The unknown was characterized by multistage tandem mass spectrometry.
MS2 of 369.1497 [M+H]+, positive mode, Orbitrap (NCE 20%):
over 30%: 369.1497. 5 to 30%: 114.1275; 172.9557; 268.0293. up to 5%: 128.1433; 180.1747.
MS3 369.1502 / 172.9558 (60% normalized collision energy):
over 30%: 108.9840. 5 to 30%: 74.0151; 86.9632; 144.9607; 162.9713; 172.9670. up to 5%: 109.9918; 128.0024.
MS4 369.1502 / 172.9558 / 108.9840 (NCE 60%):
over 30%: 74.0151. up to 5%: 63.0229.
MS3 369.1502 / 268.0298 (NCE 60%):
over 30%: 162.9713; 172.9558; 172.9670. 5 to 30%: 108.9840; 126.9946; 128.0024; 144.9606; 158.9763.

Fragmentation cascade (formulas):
C19H27Cl2N2O+, minus C12H24N2 gives C7H3Cl2O+, minus CHClO gives C6H2Cl+
C19H27Cl2N2O+, minus C6H15N gives C13H12Cl2NO+
FORMULA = C19H26Cl2N2O
CLASS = Benzenoids > Benzene and substituted derivatives > Benzoic acids and derivatives
SMILES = CC(C)(C)CCN1CC2C(CNC(=O)c3cc(Cl)cc(Cl)c3)C2C1
